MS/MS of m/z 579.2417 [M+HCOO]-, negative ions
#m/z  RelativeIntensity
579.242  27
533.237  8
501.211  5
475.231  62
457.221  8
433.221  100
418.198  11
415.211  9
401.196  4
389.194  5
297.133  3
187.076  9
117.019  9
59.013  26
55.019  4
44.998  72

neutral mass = 534.2465
formula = C28H38O10
rdbe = 10
smiles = C1(=O)OC(C)(C(=O)OC)C(=O)C2(C)C(=C)CC3C4(C)C(O)CC(=O)C(C)(C)C4C(O)C(OC(C)=O)C3(C)C12
instrument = Orbitrap ID-X
collision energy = NCE 15/20/60 merged
